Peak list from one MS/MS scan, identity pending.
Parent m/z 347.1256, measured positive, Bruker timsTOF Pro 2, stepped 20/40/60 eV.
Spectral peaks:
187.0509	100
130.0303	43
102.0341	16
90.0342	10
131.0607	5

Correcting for [M+H]+, the parent compound comes out at 347.1256 - 1.0073 = 346.1183 Da.
formula_candidates=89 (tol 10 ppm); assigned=C18H14N6O2; error=+1.4 ppm; rdbe=15
Formulas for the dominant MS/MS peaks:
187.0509 C10H7N2O2+, loss of C8H8N4
131.0607 C8H7N2+, loss of C10H8N4O2
130.0303 C8H4NO+, loss of C10H11N5O
102.0341 C7H4N+, loss of C11H11N5O2
90.0342 C6H4N+, loss of C12H11N5O2
Give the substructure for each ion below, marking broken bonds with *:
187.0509 *C(=O)c1ccccc1-c1nc(C)no1
90.0342 *Nc1cccc(*)c1
What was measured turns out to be c1(-c2ccccc2C(=O)Nc2cccc(-c3nnc[nH]3)c2)nc(C)no1, i.e. C18H14N6O2.
